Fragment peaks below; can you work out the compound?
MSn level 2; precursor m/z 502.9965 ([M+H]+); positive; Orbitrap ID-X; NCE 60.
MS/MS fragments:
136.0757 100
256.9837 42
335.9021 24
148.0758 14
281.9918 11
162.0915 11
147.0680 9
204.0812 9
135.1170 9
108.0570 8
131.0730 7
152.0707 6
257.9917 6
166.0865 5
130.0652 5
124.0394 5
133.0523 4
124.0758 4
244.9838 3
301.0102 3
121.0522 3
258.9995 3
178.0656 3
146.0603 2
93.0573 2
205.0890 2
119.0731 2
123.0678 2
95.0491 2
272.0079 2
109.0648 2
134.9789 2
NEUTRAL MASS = 501.9892
FRAGMENTS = 335.9021 C13H8Br2N+, 281.9918 C15H9BrN+, 256.9837 C13H8BrN+, 148.0758 C9H10NO+, 136.0757 C8H10NO+
FORMULA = C22H20Br2N2O2
RDBE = 13
SMILES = COc1cccc(NCC(O)Cn2c3ccc(Br)cc3c3cc(Br)ccc32)c1
NAME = P7C3-OMe
